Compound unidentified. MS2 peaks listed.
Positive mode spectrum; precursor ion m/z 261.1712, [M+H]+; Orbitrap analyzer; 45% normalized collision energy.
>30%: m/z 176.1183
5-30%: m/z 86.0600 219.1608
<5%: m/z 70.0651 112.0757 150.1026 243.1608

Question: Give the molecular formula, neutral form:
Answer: C14H20N4O
Question: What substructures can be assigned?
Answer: amide, piperazine, pyrimidine
Question: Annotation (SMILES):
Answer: CC(=O)N1CCN(c2ncc3c(n2)CCCC3)CC1
